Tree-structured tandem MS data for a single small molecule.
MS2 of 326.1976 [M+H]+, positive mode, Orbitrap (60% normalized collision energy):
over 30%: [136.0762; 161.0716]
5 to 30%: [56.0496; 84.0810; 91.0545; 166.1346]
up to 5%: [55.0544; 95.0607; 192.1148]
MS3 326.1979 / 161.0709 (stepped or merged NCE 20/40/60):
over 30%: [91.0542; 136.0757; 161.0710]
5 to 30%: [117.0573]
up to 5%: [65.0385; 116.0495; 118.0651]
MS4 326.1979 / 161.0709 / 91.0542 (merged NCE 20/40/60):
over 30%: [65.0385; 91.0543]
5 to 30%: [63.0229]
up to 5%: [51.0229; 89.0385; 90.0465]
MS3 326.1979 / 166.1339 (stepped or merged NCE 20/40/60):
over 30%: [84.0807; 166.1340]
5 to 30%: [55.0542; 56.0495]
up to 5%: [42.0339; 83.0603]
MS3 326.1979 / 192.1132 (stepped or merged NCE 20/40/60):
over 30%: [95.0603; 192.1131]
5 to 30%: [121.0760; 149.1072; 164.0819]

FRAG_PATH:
C18H24N5O+, minus C9H15N3 gives C9H9N2O+
C18H24N5O+, minus C9H8N2O gives C9H16N3+
C18H24N5O+, minus C8H10N2 gives C10H14N3O+
Q: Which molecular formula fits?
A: C18H23N5O
Q: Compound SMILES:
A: Cn1nccc1C1CCN(C(=O)Nc2ccc3c(n2)CCC3)CC1
